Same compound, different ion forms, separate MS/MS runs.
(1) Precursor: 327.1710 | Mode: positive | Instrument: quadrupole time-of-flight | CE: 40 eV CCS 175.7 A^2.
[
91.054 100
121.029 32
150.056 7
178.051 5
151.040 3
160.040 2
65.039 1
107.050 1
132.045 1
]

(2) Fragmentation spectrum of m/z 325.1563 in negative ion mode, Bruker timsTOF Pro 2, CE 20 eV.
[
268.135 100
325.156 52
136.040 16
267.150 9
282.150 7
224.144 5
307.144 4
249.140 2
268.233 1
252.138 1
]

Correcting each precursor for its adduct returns 326.1637 from 327.1710 as [M+H]+, 326.1636 from 325.1563 as [M-H]-.
1. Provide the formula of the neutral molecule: C19H22N2O3
2. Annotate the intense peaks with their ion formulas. from the [M+H]+ precursor, 178.051 C9H8NO3+; 150.056 C8H8NO2+; 121.029 C7H5O2+; 91.054 C7H7+
3. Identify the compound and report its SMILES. CC(CCc1ccccc1)NC(=O)COc1ccccc1C(N)=O
